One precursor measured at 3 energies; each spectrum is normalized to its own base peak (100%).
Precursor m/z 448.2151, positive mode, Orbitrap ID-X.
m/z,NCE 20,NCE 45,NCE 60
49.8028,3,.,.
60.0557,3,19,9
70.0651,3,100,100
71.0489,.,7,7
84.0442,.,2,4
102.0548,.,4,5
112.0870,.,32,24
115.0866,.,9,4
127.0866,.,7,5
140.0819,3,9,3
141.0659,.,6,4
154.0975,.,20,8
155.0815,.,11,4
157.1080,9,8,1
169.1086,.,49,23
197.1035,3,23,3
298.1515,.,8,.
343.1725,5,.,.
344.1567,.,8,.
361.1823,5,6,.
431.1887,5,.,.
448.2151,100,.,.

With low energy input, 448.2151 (C16H30N7O8+) is the prominent product ion; with high energy input, 70.0651 (C4H8N+) is.
In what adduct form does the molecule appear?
[M+H]+
MS2 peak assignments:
197.1035 C8H13N4O2+; 169.1086 C7H13N4O+; 155.0815 C7H11N2O2+; 154.0975 C7H12N3O+; 112.0870 C5H10N3+; 70.0651 C4H8N+; 60.0557 CH6N3+
Neutral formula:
C16H29N7O8
Assigned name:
Arg-gly-glu-ser
Resolved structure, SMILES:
NC(N)=NCCCC(N)C(=O)NCC(=O)NC(CCC(=O)O)C(=O)NC(CO)C(=O)O
